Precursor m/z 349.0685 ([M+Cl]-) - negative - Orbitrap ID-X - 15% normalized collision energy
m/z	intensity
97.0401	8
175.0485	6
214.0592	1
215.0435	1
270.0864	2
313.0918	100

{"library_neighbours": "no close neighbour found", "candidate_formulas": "C13H13F3N4O2 (+0.1 ppm), C9H23N4O2PS2 (-2.9 ppm), C16H12F2N4O (+3.8 ppm), C17H21Cl2F (-4.3 ppm); 28 CHNOPSFCl formulas within 5 ppm", "formula": "C13H13F3N4O2", "smiles": "Cc1cc(NC(=O)Cn2nc(C(F)(F)F)cc2C2CC2)no1", "name": "2-[5-cyclopropyl-3-(trifluoromethyl)-1H-pyrazol-1-yl]-N-(5-methyl-3-isoxazolyl)acetamide"}
